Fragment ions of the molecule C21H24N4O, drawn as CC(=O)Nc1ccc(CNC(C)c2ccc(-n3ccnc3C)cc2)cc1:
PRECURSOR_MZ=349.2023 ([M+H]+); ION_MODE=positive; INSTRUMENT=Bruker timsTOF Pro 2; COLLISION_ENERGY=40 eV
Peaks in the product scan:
mass = 106.066, 118.066, 144.082, 158.084, 159.092, 185.108, 186.106, 200.119, 307.193, 349.203
RelativeIntensity = 47, 25, 22, 60, 68, 281, 999, 28, 20, 208
ann = C7H8N+, C8H8N+, -, C10H10N2+, C10H11N2+, C12H13N2+, -, C12H14N3+, C19H23N4+, C21H25N4O+
